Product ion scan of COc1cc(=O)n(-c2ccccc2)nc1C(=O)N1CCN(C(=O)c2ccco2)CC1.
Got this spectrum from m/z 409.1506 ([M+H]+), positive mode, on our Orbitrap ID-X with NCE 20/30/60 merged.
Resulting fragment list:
51.023 4 C4H3+
53.038 10 C4H5+
77.038 24 C6H5+
95.012 52 C5H3O2+
95.049 100
105.044 71 C6H5N2+
123.055 3 C6H7N2O+
229.061 93 C12H9N2O3+
247.071 63
341.123 2 C17H17N4O4+
409.150 88 C21H21N4O5+
